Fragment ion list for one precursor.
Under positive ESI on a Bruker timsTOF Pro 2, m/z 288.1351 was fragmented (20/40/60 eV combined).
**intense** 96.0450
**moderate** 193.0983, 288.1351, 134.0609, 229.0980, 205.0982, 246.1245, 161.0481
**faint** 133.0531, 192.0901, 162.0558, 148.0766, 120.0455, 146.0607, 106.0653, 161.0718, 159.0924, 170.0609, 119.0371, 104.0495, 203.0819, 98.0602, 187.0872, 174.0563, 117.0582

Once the [M+H]+ adduct is accounted for, M = 288.1351 - 1.0073 = 287.1278 Da.
Mass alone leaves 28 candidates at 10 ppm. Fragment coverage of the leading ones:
C8H17N9OS +0.5 ppm, 76%
C15H17N3O3 +2.9 ppm, 99%
C10H18ClN7O +5.9 ppm, 95%
C9H18N7O2P +6.5 ppm, 99%
C8H14FN9O2 +8.3 ppm, 100%
Equal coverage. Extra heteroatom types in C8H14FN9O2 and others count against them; C15H17N3O3 stands (+2.9 ppm, RDBE 9).
Main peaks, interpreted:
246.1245 C13H16N3O2+, loss of C2H2O
229.0980 C13H13N2O2+, loss of C2H5NO
205.0982 C11H13N2O2+, loss of C4H5NO
193.0983 C10H13N2O2+, loss of C5H5NO
161.0481 C9H7NO2+, loss of C6H11N2O
134.0609 C8H8NO+, loss of C7H10N2O2
96.0450 C5H6NO+, loss of C10H12N2O2
Here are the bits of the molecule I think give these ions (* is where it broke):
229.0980 *C1CN(Cc2cnc(C)o2)c2ccccc2O1
205.0982 *CN1CC(C(=O)NC)Oc2ccccc21
193.0983 *N1CC(C(=O)NC)Oc2ccccc21
161.0481 *C(=O)C1CN(*)c2ccccc2O1
These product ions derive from CNC(=O)C1CN(Cc2cnc(C)o2)c2ccccc2O1, molecular formula C15H17N3O3.
